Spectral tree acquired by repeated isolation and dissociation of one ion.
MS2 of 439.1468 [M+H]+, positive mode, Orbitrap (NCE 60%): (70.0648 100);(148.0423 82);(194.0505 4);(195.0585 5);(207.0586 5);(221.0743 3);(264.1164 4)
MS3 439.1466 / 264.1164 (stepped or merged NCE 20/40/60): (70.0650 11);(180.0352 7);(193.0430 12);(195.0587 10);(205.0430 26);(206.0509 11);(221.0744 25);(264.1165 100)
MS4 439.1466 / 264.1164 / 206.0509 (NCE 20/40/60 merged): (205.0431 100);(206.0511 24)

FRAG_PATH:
C19H27N4O4S2+, minus C6H9NO3S gives C13H18N3OS+, minus C3H8N gives C10H10N2OS+
formula: C19H26N4O4S2
smiles: CS(=O)(=O)N1CCCC1C(=O)N1CCN(c2nc3c(OC)ccc(C)c3s2)CC1
